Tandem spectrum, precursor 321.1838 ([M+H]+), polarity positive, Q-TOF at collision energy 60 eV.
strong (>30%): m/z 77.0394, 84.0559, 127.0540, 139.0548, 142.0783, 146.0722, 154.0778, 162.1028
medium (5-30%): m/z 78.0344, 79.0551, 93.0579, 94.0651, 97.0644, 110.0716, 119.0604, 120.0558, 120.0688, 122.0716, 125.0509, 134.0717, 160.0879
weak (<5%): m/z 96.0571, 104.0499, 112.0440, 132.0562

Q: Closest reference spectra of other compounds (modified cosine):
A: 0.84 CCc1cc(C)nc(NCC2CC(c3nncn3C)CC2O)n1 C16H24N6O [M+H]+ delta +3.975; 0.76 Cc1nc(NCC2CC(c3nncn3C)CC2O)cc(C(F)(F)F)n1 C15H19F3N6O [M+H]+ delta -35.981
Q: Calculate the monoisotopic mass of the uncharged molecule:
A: 320.1761
Q: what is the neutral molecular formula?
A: C15H21FN6O
Q: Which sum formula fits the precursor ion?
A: C15H22FN6O+
Q: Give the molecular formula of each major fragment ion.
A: 162.1028 C9H12N3+; 154.0778 C7H9FN3+; 142.0783 C6H9FN3+; 125.0509 C6H6FN2+; 120.0558 C6H6N3+; 119.0604 C7H7N2+; 110.0716 C5H8N3+; 84.0559 C3H6N3+
Q: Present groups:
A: alcohol; pyrimidine; aryl fluoride
Q: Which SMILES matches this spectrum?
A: CCc1ncnc(NCC2CC(c3nncn3C)CC2O)c1F
